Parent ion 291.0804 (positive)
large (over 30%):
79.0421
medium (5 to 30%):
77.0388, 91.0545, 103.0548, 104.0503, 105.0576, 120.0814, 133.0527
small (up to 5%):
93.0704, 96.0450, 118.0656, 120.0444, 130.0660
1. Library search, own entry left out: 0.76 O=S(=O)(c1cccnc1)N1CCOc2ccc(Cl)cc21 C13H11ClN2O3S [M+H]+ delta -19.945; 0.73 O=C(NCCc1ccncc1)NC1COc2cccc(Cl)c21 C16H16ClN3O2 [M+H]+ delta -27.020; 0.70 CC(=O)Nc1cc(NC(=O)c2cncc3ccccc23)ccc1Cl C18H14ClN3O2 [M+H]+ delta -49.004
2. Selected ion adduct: [M+H]+
3. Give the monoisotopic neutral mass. 290.0725
4. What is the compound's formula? C14H14N2O3S
5. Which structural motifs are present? aniline nitrogen, sulfonamide, benzene ring, pyridine
6. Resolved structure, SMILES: CC1COc2ccccc2N1S(=O)(=O)c1cccnc1
7. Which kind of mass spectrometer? Bruker timsTOF Pro 2
8. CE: 60 eV
9. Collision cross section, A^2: 161.3
